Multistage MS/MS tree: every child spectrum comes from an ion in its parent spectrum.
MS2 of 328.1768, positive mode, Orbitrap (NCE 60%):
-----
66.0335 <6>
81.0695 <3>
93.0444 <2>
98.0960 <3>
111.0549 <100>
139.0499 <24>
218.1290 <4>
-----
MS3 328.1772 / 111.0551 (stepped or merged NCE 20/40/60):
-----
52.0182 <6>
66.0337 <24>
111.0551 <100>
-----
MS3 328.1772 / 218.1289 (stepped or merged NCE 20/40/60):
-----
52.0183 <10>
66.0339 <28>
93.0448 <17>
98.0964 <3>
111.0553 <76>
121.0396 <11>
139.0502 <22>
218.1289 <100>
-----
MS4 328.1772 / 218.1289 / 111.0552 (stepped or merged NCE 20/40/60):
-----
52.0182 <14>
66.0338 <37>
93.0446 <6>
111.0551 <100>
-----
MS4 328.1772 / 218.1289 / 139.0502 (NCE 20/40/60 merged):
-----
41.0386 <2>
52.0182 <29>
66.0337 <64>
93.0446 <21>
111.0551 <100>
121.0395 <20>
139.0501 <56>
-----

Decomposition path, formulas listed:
C17H22N5O2+, minus C12H15N3O gives C5H7N2O+
C17H22N5O2+, minus C5H6N2O gives C12H16N3O+, minus C7H9N gives C5H7N2O+
Question: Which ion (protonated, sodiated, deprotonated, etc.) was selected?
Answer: [M+H]+
Question: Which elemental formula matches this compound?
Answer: C17H21N5O2
Question: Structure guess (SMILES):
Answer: c1(C)ccc(OCC2CCN(C(=O)c3cnc(C)cn3)CC2)nn1
